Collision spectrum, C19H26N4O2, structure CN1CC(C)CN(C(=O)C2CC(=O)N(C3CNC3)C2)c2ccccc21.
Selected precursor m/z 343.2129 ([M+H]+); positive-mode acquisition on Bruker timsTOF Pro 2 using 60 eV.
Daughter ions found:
84.044|10 = C4H6NO+; 110.025|7 = C5H4NO2+; 119.062|7 = C7H7N2+; 133.077|100 = C8H9N2+; 134.085|9 = C8H10N2+; 135.092|12 = C8H11N2+; 139.088|11 = C7H11N2O+; 146.085|10 = C9H10N2+; 159.092|20 = C10H11N2+; 162.116|11 = C10H14N2+; 171.091|9 = C11H11N2+; 173.107|10 = C11H13N2+; 174.110|7; 176.128|8; 187.086|13 = C11H11N2O+
Collision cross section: 263.3
